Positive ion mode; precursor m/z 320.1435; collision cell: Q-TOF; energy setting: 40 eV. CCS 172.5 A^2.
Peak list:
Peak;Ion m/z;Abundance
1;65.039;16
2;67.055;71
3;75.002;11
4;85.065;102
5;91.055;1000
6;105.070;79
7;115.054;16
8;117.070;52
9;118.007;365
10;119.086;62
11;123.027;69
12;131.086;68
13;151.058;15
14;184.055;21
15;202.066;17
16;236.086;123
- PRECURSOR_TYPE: [M+H]+
- MolecularFormula: C16H21N3O2S
- Top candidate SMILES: C1CCC(Cn2c(SCCCc3ccccc3)n[nH]c2=O)O1
